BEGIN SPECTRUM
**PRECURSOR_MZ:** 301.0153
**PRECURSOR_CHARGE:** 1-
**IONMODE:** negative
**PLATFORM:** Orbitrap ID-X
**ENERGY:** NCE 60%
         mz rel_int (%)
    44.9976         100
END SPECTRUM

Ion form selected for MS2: [M+HCOO]-. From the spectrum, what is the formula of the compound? C11H10Cl2N2O. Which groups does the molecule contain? alcohol; benzene ring; imidazole; aryl chloride. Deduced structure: OC(Cn1ccnc1)c1ccc(Cl)cc1Cl.
